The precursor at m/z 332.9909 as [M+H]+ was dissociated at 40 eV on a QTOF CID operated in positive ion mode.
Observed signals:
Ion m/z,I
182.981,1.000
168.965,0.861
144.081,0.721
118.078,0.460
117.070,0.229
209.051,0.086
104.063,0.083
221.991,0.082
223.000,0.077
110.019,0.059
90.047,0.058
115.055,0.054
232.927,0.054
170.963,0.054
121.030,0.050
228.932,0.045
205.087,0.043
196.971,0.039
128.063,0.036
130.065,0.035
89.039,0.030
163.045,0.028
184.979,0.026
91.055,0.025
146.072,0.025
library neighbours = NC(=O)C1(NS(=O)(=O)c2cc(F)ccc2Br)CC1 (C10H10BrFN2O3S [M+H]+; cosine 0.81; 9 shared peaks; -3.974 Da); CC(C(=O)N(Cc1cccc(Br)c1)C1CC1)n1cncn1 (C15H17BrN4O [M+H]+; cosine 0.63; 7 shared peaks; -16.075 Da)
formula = C11H13BrN2O3S
precursor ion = C11H14BrN2O3S+
groups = amide, sulfonamide, benzene ring, aryl bromide
smiles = Cc1cc(Br)ccc1S(=O)(=O)NC1(C(N)=O)CC1
